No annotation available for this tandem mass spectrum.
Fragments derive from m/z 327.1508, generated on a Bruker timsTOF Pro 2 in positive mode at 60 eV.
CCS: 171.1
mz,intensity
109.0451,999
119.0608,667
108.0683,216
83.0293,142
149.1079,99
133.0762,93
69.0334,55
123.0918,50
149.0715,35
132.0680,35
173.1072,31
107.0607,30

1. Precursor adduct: [M+H]+
2. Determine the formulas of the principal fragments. 173.1072 C11H13N2+; 149.0715 C8H9N2O+; 133.0762 C8H9N2+; 132.0680 C8H8N2+; 119.0608 C7H7N2+; 109.0451 C7H6F+; 108.0683 C6H8N2+; 69.0334 C4H5O+
3. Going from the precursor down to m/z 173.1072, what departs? C8H7FO2
4. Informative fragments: 109.0451 = fluorobenzyl
5. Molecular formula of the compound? C19H19FN2O2
6. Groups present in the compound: amide; lactam; benzene ring; aryl fluoride
7. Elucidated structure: CC1CC(=O)N(C)c2ccccc2N1C(=O)Cc1ccccc1F
